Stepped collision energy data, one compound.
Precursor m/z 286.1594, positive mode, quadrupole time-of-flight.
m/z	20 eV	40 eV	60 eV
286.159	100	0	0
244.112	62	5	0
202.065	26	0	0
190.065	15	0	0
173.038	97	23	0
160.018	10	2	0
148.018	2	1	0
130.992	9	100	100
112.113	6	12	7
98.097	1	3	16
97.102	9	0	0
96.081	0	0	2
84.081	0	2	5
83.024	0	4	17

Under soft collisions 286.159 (C13H24N3O2S+) leads; under hard collisions 130.992 (C3H3N2O2S+) leads.
The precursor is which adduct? [M+H]+. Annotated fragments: 244.112 C10H18N3O2S+, 202.065 C7H12N3O2S+, 190.065 C6H12N3O2S+, 173.038 C6H9N2O2S+, 130.992 C3H3N2O2S+, 112.113 C7H14N+, 98.097 C6H12N+. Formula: C13H23N3O2S. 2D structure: CC1CCCCCN1S(=O)(=O)c1cnn(C(C)C)c1. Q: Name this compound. 2-methyl-1-{[1-(propan-2-yl)-1H-pyrazol-4-yl]sulfonyl}azepane.
